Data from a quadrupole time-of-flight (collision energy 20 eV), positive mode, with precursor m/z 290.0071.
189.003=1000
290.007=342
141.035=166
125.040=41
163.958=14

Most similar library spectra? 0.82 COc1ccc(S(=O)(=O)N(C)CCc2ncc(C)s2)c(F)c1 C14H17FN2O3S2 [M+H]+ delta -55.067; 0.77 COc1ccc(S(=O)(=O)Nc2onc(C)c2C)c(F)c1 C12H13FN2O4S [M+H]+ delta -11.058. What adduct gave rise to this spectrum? [M+H]+. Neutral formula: C9H8FN3O3S2. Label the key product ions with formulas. 189.003 C7H6FO3S+, 125.040 C7H6FO+. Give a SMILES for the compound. COc1ccc(S(=O)(=O)Nc2nncs2)c(F)c1.
